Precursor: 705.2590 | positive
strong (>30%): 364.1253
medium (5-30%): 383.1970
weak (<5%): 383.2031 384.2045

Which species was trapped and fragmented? [2M+Na]+. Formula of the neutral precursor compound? C16H18F3N3O2. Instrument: Bruker timsTOF Pro 2. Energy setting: 20 eV. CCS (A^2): 260.1.
